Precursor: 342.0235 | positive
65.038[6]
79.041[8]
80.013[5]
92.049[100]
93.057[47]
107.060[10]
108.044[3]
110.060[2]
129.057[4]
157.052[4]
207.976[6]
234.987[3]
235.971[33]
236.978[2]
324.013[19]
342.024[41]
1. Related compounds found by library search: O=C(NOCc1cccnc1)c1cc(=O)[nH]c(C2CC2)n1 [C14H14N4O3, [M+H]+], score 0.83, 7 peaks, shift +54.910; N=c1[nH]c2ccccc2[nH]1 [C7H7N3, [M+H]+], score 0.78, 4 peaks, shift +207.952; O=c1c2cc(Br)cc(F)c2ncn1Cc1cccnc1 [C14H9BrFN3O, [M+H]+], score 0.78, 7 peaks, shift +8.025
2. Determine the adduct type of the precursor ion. [M+H]+
3. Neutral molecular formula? C16H12BrN3O
4. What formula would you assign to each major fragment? 324.013 C16H11BrN3+; 234.987 C10H8BrN2+; 93.057 C6H7N+; 92.049 C6H6N+; 80.013 C4H2NO+; 79.041 C5H5N+
5. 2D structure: c1ccncc1Cn1nc(-c2cccc(Br)c2)ccc1=O
6. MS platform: Orbitrap ID-X
7. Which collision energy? 45% (normalized)
